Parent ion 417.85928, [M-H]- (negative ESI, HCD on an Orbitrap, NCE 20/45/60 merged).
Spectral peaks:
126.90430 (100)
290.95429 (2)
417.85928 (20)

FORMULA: C12H7I2N
NAME: 3,6-Diiodo-9H-carbazole
SMILES: c12cc(I)ccc1[nH]c1ccc(I)cc12
REPORTED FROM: Kyrtuthrix maculans
